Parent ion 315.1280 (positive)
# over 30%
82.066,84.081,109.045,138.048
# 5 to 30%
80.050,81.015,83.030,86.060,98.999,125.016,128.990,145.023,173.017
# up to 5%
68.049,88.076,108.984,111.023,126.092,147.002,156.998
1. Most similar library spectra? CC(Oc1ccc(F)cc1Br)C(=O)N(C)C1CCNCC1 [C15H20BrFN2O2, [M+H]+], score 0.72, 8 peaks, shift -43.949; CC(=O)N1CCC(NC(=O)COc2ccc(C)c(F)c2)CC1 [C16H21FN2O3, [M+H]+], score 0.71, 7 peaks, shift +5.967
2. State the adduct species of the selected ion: [M+H]+
3. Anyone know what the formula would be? C15H20ClFN2O2
4. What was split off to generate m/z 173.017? C7H14N2O
5. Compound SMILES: CC(Oc1ccc(F)cc1Cl)C(=O)N(C)C1CCNCC1
6. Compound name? 2-(2-chloro-4-fluorophenoxy)-N-methyl-N-(piperidin-4-yl)propanamide
7. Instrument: Bruker timsTOF Pro 2
8. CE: 60 eV
9. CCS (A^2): 172.1
